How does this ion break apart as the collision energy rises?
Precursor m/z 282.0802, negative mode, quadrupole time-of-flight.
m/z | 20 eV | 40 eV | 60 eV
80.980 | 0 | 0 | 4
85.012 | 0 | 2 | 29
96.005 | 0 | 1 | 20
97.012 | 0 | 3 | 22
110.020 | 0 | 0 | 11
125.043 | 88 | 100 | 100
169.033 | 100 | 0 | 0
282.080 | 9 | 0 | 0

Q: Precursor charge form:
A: [M-H]-
Q: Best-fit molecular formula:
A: C13H17NO4S
Q: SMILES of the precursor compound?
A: CCc1cc(C(=O)N2CCOCC2C(=O)O)sc1C
